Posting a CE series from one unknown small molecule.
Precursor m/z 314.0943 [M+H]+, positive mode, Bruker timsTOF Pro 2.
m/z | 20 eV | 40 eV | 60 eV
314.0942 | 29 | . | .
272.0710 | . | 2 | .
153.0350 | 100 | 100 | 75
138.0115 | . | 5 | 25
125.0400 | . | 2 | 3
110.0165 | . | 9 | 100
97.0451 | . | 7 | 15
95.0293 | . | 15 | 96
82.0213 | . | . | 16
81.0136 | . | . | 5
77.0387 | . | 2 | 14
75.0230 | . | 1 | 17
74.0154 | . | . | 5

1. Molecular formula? C16H12FN3O3
2. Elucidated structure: COc1ccc(F)cc1C(=O)Nc1cccc(-c2nnco2)c1
